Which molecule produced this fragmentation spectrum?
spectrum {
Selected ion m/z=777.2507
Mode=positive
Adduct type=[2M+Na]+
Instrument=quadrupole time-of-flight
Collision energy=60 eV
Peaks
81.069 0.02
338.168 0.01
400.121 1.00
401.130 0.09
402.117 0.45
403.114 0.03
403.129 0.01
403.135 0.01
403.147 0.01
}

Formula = C19H21ClFN3O2
Smiles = CN(CC(=O)NCCc1ccc(F)cc1)CC(=O)Nc1ccc(Cl)cc1
